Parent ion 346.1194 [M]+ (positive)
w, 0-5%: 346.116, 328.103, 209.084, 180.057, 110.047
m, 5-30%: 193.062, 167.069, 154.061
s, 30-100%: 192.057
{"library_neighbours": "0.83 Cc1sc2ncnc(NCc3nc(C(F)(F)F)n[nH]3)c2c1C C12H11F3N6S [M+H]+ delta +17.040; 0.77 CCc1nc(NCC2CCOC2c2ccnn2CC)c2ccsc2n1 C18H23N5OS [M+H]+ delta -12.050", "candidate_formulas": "C17H19ClN4O2 (+0.9 ppm), C13H17F3N6S (+3.5 ppm), C12H27O7PS (-4.5 ppm); 42 CHNOPSFCl formulas within 5 ppm", "formula": "C17H19ClN4O2", "precursor_ion": "C17H19ClN4O2+", "rdbe": "10", "smiles": "O=C(NCC1CCN(c2ccc(Cl)cc2)C1)c1ccnc(OC)n1", "instrument": "Orbitrap ID-X", "collision_energy": "NCE 20"}
